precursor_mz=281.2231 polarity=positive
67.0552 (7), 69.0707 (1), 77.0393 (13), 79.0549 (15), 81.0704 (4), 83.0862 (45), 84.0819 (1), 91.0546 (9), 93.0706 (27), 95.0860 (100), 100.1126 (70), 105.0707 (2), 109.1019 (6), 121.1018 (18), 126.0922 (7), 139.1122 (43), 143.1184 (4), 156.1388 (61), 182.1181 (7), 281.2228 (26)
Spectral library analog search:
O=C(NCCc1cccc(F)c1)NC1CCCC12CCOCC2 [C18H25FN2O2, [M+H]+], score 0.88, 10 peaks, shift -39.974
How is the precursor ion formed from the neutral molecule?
[M+H]+
Formulas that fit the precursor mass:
C9H28N8S (+0.2 ppm), C13H29FN2O3 (-1.4 ppm), C16H28N2O2 (+2.7 ppm), C11H29ClN6 (+5.7 ppm), C9H25FN8O (+8.2 ppm)
What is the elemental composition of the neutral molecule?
C16H28N2O2
Which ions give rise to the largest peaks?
156.1388 C9H18NO+, 100.1126 C6H14N+, 95.0860 C7H11+
Structural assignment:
CC(C)=CCCNC(=O)NC1CCCC12CCOCC2
MS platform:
Bruker timsTOF Pro 2
CE:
20/40/60 eV combined
Collision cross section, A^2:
169.2
